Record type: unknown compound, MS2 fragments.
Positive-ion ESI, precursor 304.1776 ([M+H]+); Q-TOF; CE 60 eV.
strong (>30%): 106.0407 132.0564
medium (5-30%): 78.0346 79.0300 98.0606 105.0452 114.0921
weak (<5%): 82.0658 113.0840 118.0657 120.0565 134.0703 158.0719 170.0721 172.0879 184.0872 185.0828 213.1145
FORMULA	C15H21N5O2
SMILES	CNC(=O)C1(COC)CCCN1Cc1cn2cccnc2n1
NAME	1-({imidazo[1,2-a]pyrimidin-2-yl}methyl)-2-(methoxymethyl)-N-methylpyrrolidine-2-carboxamide
